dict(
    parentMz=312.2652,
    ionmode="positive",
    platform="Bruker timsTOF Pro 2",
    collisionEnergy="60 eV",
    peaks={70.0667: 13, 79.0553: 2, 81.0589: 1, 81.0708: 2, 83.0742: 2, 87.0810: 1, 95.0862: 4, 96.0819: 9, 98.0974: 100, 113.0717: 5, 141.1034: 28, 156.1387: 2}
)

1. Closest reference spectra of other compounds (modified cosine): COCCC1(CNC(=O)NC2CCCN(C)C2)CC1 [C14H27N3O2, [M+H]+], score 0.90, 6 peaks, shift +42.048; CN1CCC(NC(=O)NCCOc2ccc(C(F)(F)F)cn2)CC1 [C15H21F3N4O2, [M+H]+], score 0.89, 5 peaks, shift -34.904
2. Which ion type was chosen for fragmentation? [M+H]+
3. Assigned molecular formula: C17H33N3O2
4. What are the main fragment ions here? 141.1034 C7H13N2O+; 113.0717 C5H9N2O+; 98.0974 C6H12N+; 96.0819 C6H10N+; 95.0862 C7H11+; 70.0667 C4H8N+
5. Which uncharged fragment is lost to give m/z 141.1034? C10H21NO
6. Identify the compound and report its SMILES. CN1CCC(NC(=O)NCC2CCCOC2C(C)(C)C)CC1
7. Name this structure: 1-[(2-tert-butyloxan-3-yl)methyl]-3-(1-methylpiperidin-4-yl)urea
